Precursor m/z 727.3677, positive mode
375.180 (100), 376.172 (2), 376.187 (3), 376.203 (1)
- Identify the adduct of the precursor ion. [2M+Na]+
- Composition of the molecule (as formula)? C20H24N4O2
- Instrument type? Bruker timsTOF Pro 2
- Energy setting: 40 eV
- Collision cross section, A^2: 279.9
